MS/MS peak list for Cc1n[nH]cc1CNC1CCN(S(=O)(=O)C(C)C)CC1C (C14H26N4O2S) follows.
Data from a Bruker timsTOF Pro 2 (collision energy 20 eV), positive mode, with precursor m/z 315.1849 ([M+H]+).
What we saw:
BEGIN PEAKS
315.186 2 [C14H27N4O2S+]
221.133 100 [C9H21N2O2S+]
204.106 14 [C9H18NO2S+]
162.059 7 [C6H12NO2S+]
98.097 2 [C6H12N+]
95.061 45 [C5H7N2+]
END PEAKS
